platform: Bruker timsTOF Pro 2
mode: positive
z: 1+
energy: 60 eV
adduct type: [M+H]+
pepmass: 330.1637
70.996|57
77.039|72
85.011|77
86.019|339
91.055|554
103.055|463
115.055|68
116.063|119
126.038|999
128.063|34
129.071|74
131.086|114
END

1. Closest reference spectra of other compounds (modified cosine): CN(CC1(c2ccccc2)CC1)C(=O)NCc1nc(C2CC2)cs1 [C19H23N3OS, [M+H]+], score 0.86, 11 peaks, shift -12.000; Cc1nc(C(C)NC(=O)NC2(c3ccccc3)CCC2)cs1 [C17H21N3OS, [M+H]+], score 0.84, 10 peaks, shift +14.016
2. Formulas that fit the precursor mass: C18H23N3OS (+0.7 ppm), C23H20FN (-4.7 ppm), C13H29FNO3PS (-7.8 ppm), C8H18F3N9O2 (+8.7 ppm), C15H27N3OS2 (-9.5 ppm); 40 CHNOPSFCl formulas within 10 ppm
3. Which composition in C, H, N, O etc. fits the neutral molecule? C18H23N3OS
4. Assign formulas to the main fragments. 131.086 C10H11+, 129.071 C10H9+, 126.038 C6H8NS+, 116.063 C9H8+, 115.055 C9H7+, 103.055 C8H7+, 91.055 C7H7+, 77.039 C6H5+
5. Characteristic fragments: 77.039 = phenyl
6. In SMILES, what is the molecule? Cc1nc(CNC(=O)N(C)CC2(c3ccccc3)CC2)sc1C
